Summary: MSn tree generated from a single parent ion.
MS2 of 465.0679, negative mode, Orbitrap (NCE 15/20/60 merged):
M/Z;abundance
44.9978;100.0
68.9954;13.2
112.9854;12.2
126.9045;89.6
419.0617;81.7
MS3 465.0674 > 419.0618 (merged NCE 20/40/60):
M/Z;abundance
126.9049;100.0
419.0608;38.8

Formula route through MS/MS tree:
C20H22IN2O3- -(CH2O2)-> C19H20IN2O-
{"adduct": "[M+HCOO]-", "formula": "C19H21IN2O", "smiles": "O=C(NC1CCN(Cc2ccccc2)CC1)c1ccc(I)cc1", "name": "4-IBP"}
